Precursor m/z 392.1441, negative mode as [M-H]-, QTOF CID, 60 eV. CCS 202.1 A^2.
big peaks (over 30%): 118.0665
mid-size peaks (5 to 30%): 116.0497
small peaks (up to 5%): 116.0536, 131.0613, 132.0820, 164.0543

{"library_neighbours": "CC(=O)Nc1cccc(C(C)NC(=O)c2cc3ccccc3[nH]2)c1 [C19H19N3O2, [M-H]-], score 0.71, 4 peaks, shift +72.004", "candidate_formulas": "C22H23N3O2S (+0.7 ppm), C11H29Cl2N7O2S (+8.5 ppm), C15H24FN3O8 (-8.6 ppm), C21H22F3NO3 (-9.7 ppm); 121 CHNOPSFCl formulas within 10 ppm", "formula": "C22H23N3O2S", "precursor_ion": "C22H22N3O2S-", "rdbe": "13", "smiles": "O=C(Nc1cc(-c2ncco2)ccc1C)C(c1ccccc1)N1CCSCC1"}
